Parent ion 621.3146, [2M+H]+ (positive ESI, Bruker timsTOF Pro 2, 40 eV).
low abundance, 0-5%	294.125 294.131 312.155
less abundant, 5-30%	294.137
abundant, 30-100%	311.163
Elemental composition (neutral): C16H18N6O
Fragment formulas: 311.163 C16H19N6O+; 294.137 C16H16N5O+
Identified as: (1s,3s)-3-[methyl({3-methyl-[1,2,4]triazolo[3,4-a]phthalazin-6-yl})amino]cyclobutane-1-carboxamide
Deduced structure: Cc1nnc2c3ccccc3c(N(C)C3CC(C(N)=O)C3)nn12
